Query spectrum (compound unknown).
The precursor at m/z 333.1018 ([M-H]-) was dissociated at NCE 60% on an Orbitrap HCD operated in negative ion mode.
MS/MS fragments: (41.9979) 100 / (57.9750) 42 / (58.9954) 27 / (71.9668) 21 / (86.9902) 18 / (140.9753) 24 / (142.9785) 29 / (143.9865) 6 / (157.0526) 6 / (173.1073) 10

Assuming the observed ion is [M-H]-, M is 333.1018 + 1.0073 = 334.1091 Da.
Neutral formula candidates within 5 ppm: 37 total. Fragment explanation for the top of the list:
C10H19ClN8OS -0.1 ppm, 96%
C9H19N8O2PS +0.4 ppm, 100%
C15H18N4O3S -2.6 ppm, 100%
Rather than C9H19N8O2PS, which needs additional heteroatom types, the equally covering C15H18N4O3S is selected (-2.6 ppm, RDBE 9).
Fragment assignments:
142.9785 C3HN3O2S-, loss of C12H16NO
140.9753 C4HN2O2S-, loss of C11H16N2O
58.9954 C2H3S-, loss of C13H14N4O3
57.9750 CNS-, loss of C14H17N3O3
41.9979 CNO-, loss of C14H17N3O2S; cyanate
Q: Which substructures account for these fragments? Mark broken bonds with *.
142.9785 *Sc1n[nH]c(=O)[nH]c1=O
Note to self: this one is C(C)CCc1ccc(NC(=O)CSc2n[nH]c(=O)[nH]c2=O)cc1, C15H18N4O3S.
Be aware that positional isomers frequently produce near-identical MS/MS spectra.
